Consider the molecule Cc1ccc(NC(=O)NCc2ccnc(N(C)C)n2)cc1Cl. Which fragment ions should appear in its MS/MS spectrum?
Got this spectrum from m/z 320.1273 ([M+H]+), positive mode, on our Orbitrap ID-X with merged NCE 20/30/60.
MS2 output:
{(44.049 11) [C2H6N+], (81.044 9) [C4H5N2+], (83.060 4), (95.060 5) [C5H7N2+], (109.076 4), (124.087 9) [C6H10N3+], (136.087 40) [C7H10N3+], (138.090 3) [C6H10N4+], (140.026 3) [C7H7ClN+], (151.098 23) [C7H11N4+], (152.105 7) [C7H12N4+], (153.113 100) [C7H13N4+], (179.093 47) [C8H11N4O+], (320.127 51) [C15H19ClN5O+]}
